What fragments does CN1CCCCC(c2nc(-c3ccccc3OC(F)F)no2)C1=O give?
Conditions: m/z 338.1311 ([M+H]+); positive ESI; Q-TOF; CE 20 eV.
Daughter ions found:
338.1324; 11 C16H18F2N3O3+ / 318.1255; 100 C16H17FN3O3+ / 298.1195; 3 C16H16N3O3+ / 270.1250; 7 / 261.1042; 2 / 242.1298; 10 / 154.0868; 36 / 126.0922; 5 C7H12NO+
Collision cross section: 172.0
